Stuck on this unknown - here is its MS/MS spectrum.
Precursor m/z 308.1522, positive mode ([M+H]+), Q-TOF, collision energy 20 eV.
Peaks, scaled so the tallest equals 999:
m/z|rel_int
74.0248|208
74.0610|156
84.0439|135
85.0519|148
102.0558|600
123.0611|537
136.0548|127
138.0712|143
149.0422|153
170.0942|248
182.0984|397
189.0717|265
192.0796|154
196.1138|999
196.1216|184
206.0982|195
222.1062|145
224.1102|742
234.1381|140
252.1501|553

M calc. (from [M+H]+): 308.1522 - 1.0073 = 307.1449 Da
We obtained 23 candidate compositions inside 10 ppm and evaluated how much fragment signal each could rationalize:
C14H18FN5O2 +1.5 ppm, 100%
C11H19F2N5O3 -2.2 ppm, 98%
C11H22FN5O2S -9.4 ppm, 95%
Top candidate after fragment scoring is C14H18FN5O2 at +1.5 ppm with RDBE 8.
Explaining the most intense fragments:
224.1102 C12H15FNO2+, loss of C2H4N4
196.1138 C11H15FNO+, loss of C3H4N4O
182.0984 C10H13FNO+, loss of C4H6N4O
123.0611 C8H8F+, loss of C6H11N5O2
102.0558 C4H8NO2+, loss of C10H11FN4
Compound: Cc1nnnn1C(Cc1ccc(F)cc1)C(=O)NCCCO; Formula: C14H18FN5O2
Note: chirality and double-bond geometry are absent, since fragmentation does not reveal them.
